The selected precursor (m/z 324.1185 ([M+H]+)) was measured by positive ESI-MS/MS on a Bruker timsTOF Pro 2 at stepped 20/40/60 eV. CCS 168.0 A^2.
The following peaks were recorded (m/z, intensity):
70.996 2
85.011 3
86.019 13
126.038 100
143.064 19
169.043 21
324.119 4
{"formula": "C15H18FN3O2S", "groups": "urea; benzene ring; thiazole; aryl fluoride", "smiles": "Cc1nc(CNC(=O)NCCOc2cccc(F)c2)sc1C"}
